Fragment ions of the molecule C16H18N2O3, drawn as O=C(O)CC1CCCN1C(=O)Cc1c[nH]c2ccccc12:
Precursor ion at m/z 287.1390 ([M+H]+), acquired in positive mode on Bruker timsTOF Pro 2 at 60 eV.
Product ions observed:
130.0657(1.00)|103.0540(0.25)|70.0648(0.06)|128.0499(0.04)|144.0444(0.02)
